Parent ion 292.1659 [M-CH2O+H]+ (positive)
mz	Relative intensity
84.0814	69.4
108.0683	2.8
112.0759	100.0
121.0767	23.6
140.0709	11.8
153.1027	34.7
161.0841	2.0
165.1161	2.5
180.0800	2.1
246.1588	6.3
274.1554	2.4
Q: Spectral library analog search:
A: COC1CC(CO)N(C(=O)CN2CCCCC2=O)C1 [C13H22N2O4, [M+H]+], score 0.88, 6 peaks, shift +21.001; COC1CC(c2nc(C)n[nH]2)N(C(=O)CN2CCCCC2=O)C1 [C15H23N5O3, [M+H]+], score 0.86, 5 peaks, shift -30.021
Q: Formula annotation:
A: C16H23N3O4
Q: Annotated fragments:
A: 153.1027 C8H13N2O+, 140.0709 C7H10NO2+, 121.0767 C7H9N2+, 112.0759 C6H10NO+, 84.0814 C5H10N+
Q: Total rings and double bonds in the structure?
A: 7
Q: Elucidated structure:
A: COCCc1ccnc(NC(=O)CN2CCCCC(O)C2=O)c1
Q: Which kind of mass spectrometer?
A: Bruker timsTOF Pro 2
Q: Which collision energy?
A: 40 eV
Q: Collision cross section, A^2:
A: 171.1
